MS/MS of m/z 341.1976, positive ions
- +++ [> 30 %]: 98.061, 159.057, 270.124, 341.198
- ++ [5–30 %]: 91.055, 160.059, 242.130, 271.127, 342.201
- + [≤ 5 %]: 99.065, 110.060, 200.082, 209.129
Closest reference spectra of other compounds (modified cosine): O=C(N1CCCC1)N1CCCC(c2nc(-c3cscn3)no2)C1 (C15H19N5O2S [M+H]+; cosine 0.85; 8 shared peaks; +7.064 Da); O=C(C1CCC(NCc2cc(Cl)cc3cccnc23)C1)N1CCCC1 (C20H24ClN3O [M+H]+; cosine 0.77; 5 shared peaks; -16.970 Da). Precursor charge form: [M+H]+. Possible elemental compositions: C11H26ClFN8O (+0.3 ppm), C19H24N4O2 (+1.2 ppm), C15H29FO7 (+1.7 ppm), C18H29ClN2O2 (-4.2 ppm); 38 CHNOPSFCl formulas within 10 ppm. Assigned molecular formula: C19H24N4O2. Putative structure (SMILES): Cc1cccc(-c2noc(C3CCN(C(=O)N4CCCC4)CC3)n2)c1. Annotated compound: 4-[3-(3-methylphenyl)-1,2,4-oxadiazol-5-yl]-1-(pyrrolidine-1-carbonyl)piperidine. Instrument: Bruker timsTOF Pro 2. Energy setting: 20/40/60 eV combined. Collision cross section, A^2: 181.5.
